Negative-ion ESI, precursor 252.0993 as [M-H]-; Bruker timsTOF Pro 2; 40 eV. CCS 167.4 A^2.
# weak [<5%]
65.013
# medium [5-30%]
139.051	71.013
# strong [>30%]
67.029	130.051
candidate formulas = C11H15N3O4 (+1.3 ppm), C8H16FN3O5 (-3.2 ppm), C6H16ClN7O2 (+4.6 ppm), C14H14F3N (-5.0 ppm); 15 CHNOPSFCl formulas within 10 ppm
formula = C11H15N3O4
rdbe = 6
smiles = O=C(O)C1COCCN1C(=O)CCn1cccn1
name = 4-[3-(1H-pyrazol-1-yl)propanoyl]morpholine-3-carboxylic acid
